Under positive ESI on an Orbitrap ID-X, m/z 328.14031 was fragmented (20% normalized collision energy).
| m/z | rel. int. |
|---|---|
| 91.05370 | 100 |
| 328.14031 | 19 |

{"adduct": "[M+H]+", "formula": "C16H17N5O3", "diagnostic_ions": "91.05370 = benzyl/tropylium", "groups": "ester; benzene ring; pyrimidine", "smiles": "CCOC(=O)C(C)n1cnc2c(nnn2Cc2ccccc2)c1=O"}
